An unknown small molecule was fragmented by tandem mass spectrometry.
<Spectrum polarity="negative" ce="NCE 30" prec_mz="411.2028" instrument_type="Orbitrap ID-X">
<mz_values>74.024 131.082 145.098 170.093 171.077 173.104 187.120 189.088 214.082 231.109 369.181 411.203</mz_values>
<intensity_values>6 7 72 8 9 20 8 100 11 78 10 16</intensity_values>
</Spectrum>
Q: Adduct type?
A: [M-H]-
Q: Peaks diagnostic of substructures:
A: 74.024 = glycinate
Q: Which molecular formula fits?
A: C22H28N4O4
Q: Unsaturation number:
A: 11
Q: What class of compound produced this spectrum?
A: Benzene and substituted derivatives / Diphenylmethanes
Q: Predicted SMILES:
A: c1cccc(C(COCC(=O)NC(CCCN=C(N)N)C(=O)O)c2ccccc2)c1
